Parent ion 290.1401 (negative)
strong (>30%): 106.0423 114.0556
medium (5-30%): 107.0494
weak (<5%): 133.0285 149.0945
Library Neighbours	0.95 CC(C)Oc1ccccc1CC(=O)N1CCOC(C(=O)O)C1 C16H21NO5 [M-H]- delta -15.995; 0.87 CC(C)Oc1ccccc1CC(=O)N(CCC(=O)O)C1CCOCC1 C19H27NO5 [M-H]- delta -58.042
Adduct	[M-H]-
Formula	C16H21NO4
Fragments	114.0556 C5H8NO2-; 106.0423 C7H6O-
Smiles	CC(C)Oc1ccccc1CC(=O)N1CCC(C(=O)O)C1
Name	1-{2-[2-(propan-2-yloxy)phenyl]acetyl}pyrrolidine-3-carboxylic acid
Instrument	Bruker timsTOF Pro 2
Collision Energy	40 eV
Ccs	182.7
